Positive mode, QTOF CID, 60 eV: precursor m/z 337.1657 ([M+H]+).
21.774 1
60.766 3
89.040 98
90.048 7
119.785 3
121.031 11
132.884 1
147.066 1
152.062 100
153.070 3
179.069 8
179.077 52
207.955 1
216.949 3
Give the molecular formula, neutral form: C19H20N4O2. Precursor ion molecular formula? C19H21N4O2+. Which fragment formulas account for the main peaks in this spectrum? 90.048 C7H6+; 89.040 C7H5+. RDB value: 12. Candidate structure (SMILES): O=C(NC1CCOCC1)c1ccc(Cn2nnc3ccccc32)cc1.
